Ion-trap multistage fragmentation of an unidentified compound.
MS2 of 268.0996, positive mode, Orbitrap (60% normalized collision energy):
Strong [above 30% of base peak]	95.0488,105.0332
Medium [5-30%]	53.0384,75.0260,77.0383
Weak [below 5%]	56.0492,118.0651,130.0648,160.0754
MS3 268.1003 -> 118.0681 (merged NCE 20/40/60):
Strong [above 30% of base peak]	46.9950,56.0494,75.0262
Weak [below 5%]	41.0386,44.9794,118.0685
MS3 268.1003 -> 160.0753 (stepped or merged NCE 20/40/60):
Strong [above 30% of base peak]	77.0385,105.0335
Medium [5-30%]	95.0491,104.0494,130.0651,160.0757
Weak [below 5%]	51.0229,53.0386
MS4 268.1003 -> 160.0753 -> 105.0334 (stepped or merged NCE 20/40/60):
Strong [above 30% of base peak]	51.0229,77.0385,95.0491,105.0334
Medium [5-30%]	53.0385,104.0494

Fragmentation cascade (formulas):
C13H18NO3S+ -(C8H6O3)-> C5H12NS+
C13H18NO3S+ -(C3H8O2S)-> C10H10NO+ -(C3H5N)-> C7H5O+
Question: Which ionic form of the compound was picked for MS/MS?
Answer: [M+H]+
Question: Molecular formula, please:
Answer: C13H17NO3S
Question: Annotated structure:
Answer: c1ccccc1C(=O)NC(CCSCC)C(=O)O
